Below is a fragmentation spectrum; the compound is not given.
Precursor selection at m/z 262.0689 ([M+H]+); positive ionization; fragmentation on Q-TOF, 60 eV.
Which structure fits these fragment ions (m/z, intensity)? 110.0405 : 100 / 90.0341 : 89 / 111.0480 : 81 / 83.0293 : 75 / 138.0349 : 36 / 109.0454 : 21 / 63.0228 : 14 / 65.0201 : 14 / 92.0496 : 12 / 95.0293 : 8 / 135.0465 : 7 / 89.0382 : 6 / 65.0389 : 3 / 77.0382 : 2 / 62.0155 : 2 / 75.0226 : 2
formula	C11H10F3NO3
smiles	CC(=O)Nc1cc(C(=O)OCC(F)F)ccc1F
name	2,2-difluoroethyl 3-acetamido-4-fluorobenzoate
